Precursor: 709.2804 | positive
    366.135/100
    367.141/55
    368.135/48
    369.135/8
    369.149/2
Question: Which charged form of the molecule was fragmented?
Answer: [2M+Na]+
Question: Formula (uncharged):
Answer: C19H22ClN3O
Question: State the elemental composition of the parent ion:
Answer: C38H44Cl2N6NaO2+
Question: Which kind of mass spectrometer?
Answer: Bruker timsTOF Pro 2
Question: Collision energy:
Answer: stepped 20/40/60 eV
Question: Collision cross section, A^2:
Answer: 261.4
